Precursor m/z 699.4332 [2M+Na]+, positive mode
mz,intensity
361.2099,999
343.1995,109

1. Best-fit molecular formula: C18H30N2O4
2. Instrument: Bruker timsTOF Pro 2
3. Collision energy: 20/40/60 eV combined
4. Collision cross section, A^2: 249.8
